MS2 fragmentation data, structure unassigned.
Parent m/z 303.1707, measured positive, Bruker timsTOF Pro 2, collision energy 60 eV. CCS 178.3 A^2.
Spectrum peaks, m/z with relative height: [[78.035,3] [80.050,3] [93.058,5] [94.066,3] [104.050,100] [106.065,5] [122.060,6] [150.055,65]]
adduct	[M+H]+
neutral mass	302.1630
precursor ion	C17H23N2O3+
fragments	150.055 C8H8NO2+, 122.060 C7H8NO+, 106.065 C7H8N+, 104.050 C7H6N+, 93.058 C6H7N+
formula	C17H22N2O3
rdbe	8
groups	ester, amide, pyridine
smiles	N(C(=O)C1CC=CCC1)C(Cc1ccncc1)C(=O)OCC
